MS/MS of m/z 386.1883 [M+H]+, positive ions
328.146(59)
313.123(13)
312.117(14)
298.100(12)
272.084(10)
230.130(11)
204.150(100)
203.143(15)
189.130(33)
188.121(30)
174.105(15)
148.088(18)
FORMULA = C21H24FN3O3
GROUPS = amide, methoxy, benzene ring, imidazole, aryl fluoride
SMILES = CC(C)(C)c1nc2cc(NC(=O)c3c(F)ccc(OC)c3OC)ccc2n1C
INSTRUMENT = Bruker timsTOF Pro 2
COLLISION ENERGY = 60 eV
CCS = 202.1
